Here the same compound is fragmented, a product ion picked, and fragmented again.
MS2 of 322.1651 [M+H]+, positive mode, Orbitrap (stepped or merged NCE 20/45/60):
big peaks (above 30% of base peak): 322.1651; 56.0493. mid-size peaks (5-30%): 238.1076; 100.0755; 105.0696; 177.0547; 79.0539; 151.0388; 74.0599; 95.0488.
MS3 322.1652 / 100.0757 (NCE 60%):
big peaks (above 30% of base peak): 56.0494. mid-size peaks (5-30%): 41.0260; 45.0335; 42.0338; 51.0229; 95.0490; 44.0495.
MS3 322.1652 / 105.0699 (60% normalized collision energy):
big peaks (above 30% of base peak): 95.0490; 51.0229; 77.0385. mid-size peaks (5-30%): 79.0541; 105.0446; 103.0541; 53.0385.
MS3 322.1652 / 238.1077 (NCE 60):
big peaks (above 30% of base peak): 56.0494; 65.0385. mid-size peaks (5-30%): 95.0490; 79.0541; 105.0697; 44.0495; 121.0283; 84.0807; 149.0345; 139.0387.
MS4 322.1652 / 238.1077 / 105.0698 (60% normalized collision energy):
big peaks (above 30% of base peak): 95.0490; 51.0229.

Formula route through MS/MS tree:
C17H24NO5+, minus C12H14O4 gives C5H10NO+
C17H24NO5+, minus C9H15NO5 gives C8H9+
C17H24NO5+, minus C5H8O gives C12H16NO4+, minus C4H7NO4 gives C8H9+
- Formula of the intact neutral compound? C17H23NO5
- SMILES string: O=C(O)c1ccc(OCC(O)CN2CCOCC23CCC3)cc1
- Identified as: 4-(2-hydroxy-3-{8-oxa-5-azaspiro[3.5]nonan-5-yl}propoxy)benzoic acid
